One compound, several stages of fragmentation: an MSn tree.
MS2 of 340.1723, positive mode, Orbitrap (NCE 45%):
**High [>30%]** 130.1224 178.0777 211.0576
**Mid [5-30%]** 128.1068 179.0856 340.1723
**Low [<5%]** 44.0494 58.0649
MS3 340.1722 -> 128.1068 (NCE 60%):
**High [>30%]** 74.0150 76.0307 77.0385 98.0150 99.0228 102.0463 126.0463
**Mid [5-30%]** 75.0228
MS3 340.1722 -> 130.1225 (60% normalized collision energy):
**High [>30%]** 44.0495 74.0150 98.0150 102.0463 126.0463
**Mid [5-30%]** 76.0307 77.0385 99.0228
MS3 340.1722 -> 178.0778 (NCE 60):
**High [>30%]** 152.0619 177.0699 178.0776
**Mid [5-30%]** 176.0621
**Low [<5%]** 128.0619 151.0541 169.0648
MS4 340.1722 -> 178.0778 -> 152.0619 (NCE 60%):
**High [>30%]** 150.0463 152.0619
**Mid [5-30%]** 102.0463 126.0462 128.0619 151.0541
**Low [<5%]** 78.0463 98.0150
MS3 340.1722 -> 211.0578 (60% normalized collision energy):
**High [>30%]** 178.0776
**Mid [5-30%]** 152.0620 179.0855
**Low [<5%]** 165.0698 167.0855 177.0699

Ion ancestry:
C21H26NOS+ -(C14H12S)-> C7H14NO+
C21H26NOS+ -(C14H10S)-> C7H16NO+
C21H26NOS+ -(C7H16NOS)-> C14H10+ -(C2H2)-> C12H8+
C21H26NOS+ -(C7H15NO)-> C14H11S+
ADDUCT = [M+H]+
FORMULA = C21H25NOS
SMILES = c1cccc2c1C(OC1CCCN(C)CC1)c1ccccc1SC2
